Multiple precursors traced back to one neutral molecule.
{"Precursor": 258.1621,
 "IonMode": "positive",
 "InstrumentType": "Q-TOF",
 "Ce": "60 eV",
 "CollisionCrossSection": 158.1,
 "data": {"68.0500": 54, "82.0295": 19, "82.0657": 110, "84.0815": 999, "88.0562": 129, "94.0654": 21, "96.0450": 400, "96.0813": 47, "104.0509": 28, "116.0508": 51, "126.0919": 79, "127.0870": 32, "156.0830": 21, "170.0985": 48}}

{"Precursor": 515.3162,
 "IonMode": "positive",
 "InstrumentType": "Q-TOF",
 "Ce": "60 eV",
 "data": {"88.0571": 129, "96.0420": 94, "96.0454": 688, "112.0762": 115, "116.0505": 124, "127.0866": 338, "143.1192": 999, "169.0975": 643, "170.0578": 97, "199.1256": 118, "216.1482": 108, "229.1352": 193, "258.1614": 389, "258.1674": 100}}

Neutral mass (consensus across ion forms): 257.1548 from 258.1621 as [M+H]+, 257.1545 from 515.3162 as [2M+H]+
- Chemical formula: C12H20FN3O2
- Annotate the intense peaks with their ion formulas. from the [2M+H]+ precursor, 258.1614 C12H21FN3O2+, 229.1352 C11H18FN2O2+, 169.0975 C8H13N2O2+, 143.1192 C7H15N2O+, 127.0866 C6H11N2O+
- Proposed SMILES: CC(=O)NC1CCCN(C(=O)C2(F)CCNC2)C1
- What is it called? N-[1-(3-fluoropyrrolidine-3-carbonyl)piperidin-3-yl]acetamide
